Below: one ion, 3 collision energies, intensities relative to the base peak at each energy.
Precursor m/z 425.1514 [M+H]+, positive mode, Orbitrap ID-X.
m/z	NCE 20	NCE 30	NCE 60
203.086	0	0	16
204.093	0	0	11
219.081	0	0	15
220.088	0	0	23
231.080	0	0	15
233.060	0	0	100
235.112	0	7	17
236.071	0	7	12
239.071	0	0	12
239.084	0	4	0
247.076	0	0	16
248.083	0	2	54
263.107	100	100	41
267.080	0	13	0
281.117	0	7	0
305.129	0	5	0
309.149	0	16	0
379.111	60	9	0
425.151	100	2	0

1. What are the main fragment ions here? 379.111 C21H19N2O3S+; 309.149 C20H21O3+; 267.080 C12H15N2O3S+; 263.107 C18H15O2+; 248.083 C17H12O2+; 247.076 C17H11O2+; 236.071 C15H10NO2+; 235.112 C17H15O+
2. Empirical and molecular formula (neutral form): C23H24N2O4S
3. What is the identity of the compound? ETHYL 5-(2-METHOXYNAPHTHALEN-1-YL)-3-OXO-7-PROPYL-2H,3H,5H-[1,3]THIAZOLO[3,2-A]PYRIMIDINE-6-CARBOXYLATE
4. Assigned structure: CCCC1=C(C(=O)OCC)C(c2c(OC)ccc3ccccc23)N2C(=O)CSC2=N1
